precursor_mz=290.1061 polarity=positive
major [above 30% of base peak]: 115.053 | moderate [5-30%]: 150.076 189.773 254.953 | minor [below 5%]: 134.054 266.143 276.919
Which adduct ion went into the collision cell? [M+H]+. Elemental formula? C15H16ClN3O. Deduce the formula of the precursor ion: C15H17ClN3O+. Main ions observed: 115.053 C9H7+. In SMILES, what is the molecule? Cc1cn(C)nc1C(=O)NC1CCc2c(Cl)cccc21. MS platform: Bruker timsTOF Pro 2. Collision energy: 60 eV. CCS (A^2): 245.0.
